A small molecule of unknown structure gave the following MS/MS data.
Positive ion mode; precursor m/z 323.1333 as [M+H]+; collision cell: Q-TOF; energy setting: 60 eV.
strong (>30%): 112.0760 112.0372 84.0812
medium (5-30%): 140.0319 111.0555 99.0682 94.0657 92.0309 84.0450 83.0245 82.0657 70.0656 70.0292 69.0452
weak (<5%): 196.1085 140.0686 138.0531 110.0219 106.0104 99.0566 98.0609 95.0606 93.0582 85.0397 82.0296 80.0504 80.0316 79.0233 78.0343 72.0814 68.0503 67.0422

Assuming [M+H]+, subtracting the adduct gives 323.1333 - 1.0073 = 322.1260 Da for the neutral.
48 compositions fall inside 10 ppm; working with C12H17F3N4O3 (+2.3 ppm; RDBE 5).
So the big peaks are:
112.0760 C6H10NO+, loss of C6H8F3N3O2
112.0372 C3H5F3N+, loss of C9H13N3O3
92.0309 C3H4F2N+, loss of C9H14FN3O3
84.0812 C5H10N+, loss of C7H8F3N3O3
82.0657 C5H8N+, loss of C7H10F3N3O3
Annotation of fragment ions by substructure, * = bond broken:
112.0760 *CN1CC(*)OC(C)C1
Identified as Cc1noc(C2CN(CC(=O)NCC(F)(F)F)CC(C)O2)n1 (molecular formula C12H17F3N4O3).
